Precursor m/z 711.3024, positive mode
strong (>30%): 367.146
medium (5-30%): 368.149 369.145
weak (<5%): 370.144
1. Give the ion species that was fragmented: [2M+Na]+
2. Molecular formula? C19H24N2O2S
3. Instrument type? Bruker timsTOF Pro 2
4. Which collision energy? 40 eV
5. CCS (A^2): 268.0
